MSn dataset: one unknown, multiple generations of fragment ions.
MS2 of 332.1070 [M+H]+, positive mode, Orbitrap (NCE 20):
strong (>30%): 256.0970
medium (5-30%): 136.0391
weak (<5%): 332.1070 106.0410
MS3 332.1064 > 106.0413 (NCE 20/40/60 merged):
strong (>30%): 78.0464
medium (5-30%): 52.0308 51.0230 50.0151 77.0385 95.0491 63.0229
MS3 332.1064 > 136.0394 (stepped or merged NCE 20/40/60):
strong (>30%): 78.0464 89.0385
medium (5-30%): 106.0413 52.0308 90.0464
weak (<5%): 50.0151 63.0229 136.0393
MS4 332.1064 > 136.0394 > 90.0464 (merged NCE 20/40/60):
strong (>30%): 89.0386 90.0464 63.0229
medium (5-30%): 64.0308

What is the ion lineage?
C16H18N3O3S+ -(C9H12N3O2S)-> C7H6O+
C16H18N3O3S+ -(C9H12N2OS)-> C7H6NO2+ -(NO2)-> C7H6+
Which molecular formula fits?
C16H17N3O3S
Candidate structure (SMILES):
N=C(N)SCCc1ccc(OCc2ccc([N+](=O)[O-])cc2)cc1
